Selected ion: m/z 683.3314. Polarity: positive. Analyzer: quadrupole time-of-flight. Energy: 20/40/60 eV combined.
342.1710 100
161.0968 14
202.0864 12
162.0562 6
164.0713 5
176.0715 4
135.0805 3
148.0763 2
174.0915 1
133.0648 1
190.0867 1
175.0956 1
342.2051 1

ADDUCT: [2M+H]+
FORMULA: C20H23NO4
FRAGMENTS: 342.1710 C20H24NO4+, 202.0864 C12H12NO2+, 176.0715 C10H10NO2+, 164.0713 C9H10NO2+, 162.0562 C9H8NO2+, 161.0968 C11H13O+, 135.0805 C9H11O+
SMILES: CCc1ccc(OCC(O)COc2ccc3c(c2)CCC(=O)N3)cc1
